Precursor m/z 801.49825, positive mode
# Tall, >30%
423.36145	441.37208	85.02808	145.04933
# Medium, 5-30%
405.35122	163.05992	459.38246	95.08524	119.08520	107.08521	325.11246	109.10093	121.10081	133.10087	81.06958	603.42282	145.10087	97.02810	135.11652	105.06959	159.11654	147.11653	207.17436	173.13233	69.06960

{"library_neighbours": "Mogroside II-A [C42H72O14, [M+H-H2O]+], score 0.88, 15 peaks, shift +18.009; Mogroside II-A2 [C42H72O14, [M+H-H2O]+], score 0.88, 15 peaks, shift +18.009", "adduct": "[M+H]+", "formula": "C42H72O14", "fragments": "459.38246 C30H51O3+, 441.37208 C30H49O2+, 423.36145 C30H47O+, 405.35122 C30H45+, 163.05992 C6H11O5+, 145.04933 C6H9O4+, 95.08524 C7H11+, 85.02808 C4H5O2+", "smiles": "OC1C(OC(CCC(C)C2CCC3(C)C4CC=C5C(CCC(O)C5(C)C)C4(C)C(O)CC23C)C(C)(C)O)OC(COC2OC(CO)C(O)C(O)C2O)C(O)C1O", "name": "Mogroside IIA1", "instrument": "Orbitrap ID-X, MSn scans merged into one pseudo-MS2", "collision_energy": "stepped or merged NCE 15/20/40/60"}
